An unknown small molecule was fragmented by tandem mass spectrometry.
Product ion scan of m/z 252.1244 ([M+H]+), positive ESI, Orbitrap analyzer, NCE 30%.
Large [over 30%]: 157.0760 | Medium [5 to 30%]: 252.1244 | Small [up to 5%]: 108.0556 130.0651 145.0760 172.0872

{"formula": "C14H13N5", "smiles": "c1cccc(-n2ccc(CNc3cnccn3)n2)c1"}
